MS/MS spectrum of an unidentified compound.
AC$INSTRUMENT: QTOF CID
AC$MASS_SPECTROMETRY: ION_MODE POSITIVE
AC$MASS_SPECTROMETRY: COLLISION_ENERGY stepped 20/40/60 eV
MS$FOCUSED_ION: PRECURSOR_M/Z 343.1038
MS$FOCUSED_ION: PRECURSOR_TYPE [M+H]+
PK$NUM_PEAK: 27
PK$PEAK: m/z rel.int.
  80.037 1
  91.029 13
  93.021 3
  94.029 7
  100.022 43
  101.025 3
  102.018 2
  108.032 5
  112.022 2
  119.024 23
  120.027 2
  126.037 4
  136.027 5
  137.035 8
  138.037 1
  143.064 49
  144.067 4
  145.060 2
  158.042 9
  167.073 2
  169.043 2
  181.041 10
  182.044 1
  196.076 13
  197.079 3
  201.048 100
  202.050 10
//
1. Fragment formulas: 201.048 C8H7F2N2O2+, 181.041 C8H6FN2O2+, 158.042 C7H6F2NO+, 143.064 C6H11N2S+, 137.035 C6H5N2O2+, 119.024 C6H3N2O+, 100.022 C4H6NS+, 91.029 C5H3N2+
2. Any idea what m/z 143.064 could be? C6H11N2S+
3. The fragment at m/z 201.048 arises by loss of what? C6H10N2S
4. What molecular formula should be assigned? C14H16F2N4O2S
5. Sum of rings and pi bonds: 8
6. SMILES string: CN(CCc1nccs1)C(=O)Nc1cccc(OCC(F)F)n1
